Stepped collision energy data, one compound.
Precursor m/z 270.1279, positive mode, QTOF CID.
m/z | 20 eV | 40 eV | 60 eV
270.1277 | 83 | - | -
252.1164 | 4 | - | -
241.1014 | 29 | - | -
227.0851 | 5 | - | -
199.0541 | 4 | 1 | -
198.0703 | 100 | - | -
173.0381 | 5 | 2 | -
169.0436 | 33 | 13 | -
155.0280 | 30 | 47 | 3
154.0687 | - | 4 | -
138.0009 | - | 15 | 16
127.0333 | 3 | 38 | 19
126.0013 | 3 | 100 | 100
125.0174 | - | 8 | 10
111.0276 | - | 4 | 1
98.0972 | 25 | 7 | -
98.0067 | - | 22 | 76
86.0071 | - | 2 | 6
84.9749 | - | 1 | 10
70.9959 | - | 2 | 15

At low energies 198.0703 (C8H12N3OS+) dominates the spectrum; 126.0013 (C5H4NOS+) does so at high energies.
What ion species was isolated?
[M+H]+
Provide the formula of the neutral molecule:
C12H19N3O2S
Structure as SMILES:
CC1(C)CN(C(=O)c2csc(CCN)n2)CCO1
Best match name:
2-[4-(2,2-dimethylmorpholine-4-carbonyl)-1,3-thiazol-2-yl]ethan-1-amine
